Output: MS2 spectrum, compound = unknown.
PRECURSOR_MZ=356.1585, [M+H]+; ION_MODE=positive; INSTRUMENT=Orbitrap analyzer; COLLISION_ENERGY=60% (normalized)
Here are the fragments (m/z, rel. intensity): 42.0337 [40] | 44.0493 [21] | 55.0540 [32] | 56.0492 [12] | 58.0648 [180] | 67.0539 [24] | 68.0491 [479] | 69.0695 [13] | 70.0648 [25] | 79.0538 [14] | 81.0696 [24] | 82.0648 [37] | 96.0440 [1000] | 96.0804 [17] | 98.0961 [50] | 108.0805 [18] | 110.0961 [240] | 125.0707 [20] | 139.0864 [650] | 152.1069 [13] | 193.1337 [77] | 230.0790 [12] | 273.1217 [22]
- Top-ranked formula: C17H20F3N3O2
- Write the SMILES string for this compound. Cc1cc(CN2CCCC(COc3ncccc3C(F)(F)F)C2)on1
